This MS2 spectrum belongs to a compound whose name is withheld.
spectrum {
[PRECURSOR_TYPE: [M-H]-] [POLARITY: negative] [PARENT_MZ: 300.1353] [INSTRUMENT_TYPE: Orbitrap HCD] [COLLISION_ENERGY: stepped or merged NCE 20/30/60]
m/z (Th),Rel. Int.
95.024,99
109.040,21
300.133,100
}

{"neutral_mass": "301.1426", "precursor_ion": "C16H18N3O3-", "formula": "C16H19N3O3", "rdbe": "9", "groups": "amide; methoxy; benzene ring; pyrimidine", "smiles": "CCCOc1ccc(CNC(=O)c2cnc(OC)nc2)cc1", "name": "2-METHOXY-N-[(4-PROPOXYPHENYL)METHYL]PYRIMIDINE-5-CARBOXAMIDE"}
